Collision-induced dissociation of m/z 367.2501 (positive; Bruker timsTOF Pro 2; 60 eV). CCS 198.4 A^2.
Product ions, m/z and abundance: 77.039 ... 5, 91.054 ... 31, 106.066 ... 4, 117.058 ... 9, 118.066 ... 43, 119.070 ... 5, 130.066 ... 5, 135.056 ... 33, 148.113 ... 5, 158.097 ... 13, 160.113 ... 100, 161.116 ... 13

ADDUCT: [M+H]+
FORMULA: C22H30N4O
SMILES: CC(C)(C)n1nc(C2CC2)cc1C(=O)NCc1ccccc1N1CCCC1
